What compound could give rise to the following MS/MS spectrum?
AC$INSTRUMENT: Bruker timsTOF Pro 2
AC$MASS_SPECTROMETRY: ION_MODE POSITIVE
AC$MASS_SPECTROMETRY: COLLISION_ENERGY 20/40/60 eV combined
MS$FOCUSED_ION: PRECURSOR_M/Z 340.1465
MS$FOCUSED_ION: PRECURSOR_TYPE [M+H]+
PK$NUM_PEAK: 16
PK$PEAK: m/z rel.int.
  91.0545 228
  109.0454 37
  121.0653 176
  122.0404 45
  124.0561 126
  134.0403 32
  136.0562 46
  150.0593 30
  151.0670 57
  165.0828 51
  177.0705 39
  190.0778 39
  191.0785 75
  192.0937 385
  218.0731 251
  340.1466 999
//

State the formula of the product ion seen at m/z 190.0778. C10H9FN3+. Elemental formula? C19H18FN3O2. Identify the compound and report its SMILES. COc1ccccc1CC(=O)Nc1c(-c2ccc(F)cc2)ncn1C. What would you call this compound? N-[4-(4-fluorophenyl)-1-methyl-1H-imidazol-5-yl]-2-(2-methoxyphenyl)acetamide.
